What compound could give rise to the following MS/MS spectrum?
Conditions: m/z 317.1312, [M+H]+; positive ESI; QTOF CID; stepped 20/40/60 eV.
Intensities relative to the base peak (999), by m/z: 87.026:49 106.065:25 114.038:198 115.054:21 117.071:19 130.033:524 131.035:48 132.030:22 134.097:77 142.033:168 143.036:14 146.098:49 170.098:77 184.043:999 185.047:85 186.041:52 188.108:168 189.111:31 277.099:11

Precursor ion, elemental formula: C17H21N2O2S+
Formula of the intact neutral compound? C17H20N2O2S
Structure, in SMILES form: Cc1sc(=O)n(CCC(=O)Nc2ccc3c(c2)CCC3)c1C
